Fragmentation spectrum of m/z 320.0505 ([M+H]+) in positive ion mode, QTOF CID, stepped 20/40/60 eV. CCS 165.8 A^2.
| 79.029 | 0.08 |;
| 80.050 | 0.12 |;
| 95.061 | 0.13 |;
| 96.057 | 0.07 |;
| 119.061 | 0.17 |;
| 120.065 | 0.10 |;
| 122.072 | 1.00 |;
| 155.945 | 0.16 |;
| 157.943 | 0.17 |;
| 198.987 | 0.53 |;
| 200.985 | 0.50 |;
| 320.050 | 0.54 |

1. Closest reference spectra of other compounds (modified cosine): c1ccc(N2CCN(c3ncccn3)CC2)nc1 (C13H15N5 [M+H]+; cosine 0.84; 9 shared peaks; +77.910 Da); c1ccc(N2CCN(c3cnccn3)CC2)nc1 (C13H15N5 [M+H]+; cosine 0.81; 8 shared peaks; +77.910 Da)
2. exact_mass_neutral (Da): 319.0433
3. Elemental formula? C13H14BrN5
4. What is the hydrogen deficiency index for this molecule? 9
5. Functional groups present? pyridine; piperazine; pyrimidine; aryl bromide
6. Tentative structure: Brc1ccc(N2CCN(c3ncccn3)CC2)nc1
7. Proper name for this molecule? 2-[4-(5-bromopyridin-2-yl)piperazin-1-yl]pyrimidine
